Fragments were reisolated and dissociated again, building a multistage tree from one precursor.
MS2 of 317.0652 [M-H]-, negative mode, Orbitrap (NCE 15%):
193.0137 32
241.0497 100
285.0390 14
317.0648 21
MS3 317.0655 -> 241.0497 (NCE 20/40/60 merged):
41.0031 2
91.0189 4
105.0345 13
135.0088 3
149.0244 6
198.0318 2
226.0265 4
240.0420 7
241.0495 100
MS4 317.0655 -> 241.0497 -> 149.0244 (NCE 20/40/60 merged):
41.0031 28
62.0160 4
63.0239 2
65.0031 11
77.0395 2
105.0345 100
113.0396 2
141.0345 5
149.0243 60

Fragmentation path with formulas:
C16H13O7- -(C2H4O3)-> C14H9O4- -(C6H4O)-> C8H5O3-
Formula: C16H14O7
Class: Benzophenones
Name: methyl 2-(2,6-dihydroxy-4-methylbenzoyl)-3,5-dihydroxybenzoate
Smiles: COC(=O)c1cc(O)cc(O)c1C(=O)c1c(O)cc(C)cc1O
Reported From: Aspergillus wentii
